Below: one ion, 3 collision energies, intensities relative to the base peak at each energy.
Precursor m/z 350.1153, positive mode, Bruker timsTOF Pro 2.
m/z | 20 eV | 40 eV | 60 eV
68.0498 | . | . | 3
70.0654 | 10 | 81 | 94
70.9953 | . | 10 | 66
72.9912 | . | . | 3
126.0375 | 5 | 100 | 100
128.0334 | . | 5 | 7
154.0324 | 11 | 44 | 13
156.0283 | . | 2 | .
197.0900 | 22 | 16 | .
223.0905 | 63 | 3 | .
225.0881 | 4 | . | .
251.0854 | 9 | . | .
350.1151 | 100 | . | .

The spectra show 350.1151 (C14H19F3N3O2S+) as the strongest signal at low energy, with 126.0375 (C6H8NS+) taking its place at high energy.
Q: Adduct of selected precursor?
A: [M+H]+
Q: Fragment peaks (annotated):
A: 223.0905 C11H15N2OS+, 197.0900 C7H12F3N2O+, 154.0324 C7H8NOS+, 126.0375 C6H8NS+, 70.0654 C4H8N+
Q: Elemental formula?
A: C14H18F3N3O2S
Q: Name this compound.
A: 1-[2-(2-ethyl-1,3-thiazol-4-yl)acetyl]-N-(2,2,2-trifluoroethyl)pyrrolidine-2-carboxamide
Q: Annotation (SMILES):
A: s1cc(CC(=O)N2CCCC2C(=O)NCC(F)(F)F)nc1CC
